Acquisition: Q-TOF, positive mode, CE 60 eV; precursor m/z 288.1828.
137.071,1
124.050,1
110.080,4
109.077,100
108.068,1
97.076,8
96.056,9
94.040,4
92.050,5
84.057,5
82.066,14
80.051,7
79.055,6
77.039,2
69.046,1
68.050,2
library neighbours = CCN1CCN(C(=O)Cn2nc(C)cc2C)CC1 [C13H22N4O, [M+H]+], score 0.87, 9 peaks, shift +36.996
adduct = [M+H]+
formula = C15H21N5O
fragments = 109.077 C6H9N2+, 97.076 C5H9N2+, 96.056 C4H6N3+
smiles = Cc1cc(C)n(CC(=O)Nc2ccnn2C2CCCC2)n1
